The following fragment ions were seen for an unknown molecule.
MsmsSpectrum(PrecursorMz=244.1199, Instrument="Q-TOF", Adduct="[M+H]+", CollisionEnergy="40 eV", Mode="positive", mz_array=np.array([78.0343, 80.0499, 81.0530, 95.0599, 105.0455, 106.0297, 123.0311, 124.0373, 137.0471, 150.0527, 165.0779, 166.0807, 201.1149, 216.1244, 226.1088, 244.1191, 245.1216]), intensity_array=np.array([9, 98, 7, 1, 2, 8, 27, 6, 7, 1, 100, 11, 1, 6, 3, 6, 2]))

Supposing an [M+H]+ ion, M works out to 244.1199 - 1.0073 = 243.1126 Da.
For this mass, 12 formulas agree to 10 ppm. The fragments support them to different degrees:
C9H14FN5O2 -2.2 ppm, 93%
C12H13N5O +2.5 ppm, 93%
C10H18N3O2P -4.3 ppm, 93%
C12H21NS2 +4.5 ppm, 90%
C11H17NO5 +8.0 ppm, 89%
Tie-break: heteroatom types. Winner C12H13N5O (+2.5 ppm, RDBE 9); runner-up C9H14FN5O2 needs more element kinds.
Formulas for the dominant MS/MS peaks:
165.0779 C7H9N4O+, loss of C5H5N
123.0311 C4H3N4O+, loss of C8H11N
106.0297 C6H4NO+, loss of C6H10N4
80.0499 C5H6N+, loss of C7H8N4O
78.0343 C5H4N+, loss of C7H10N4O
All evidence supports C12H13N5O with the connectivity O=C(Nc1nnc2n1CCCC2)c1ccncc1.
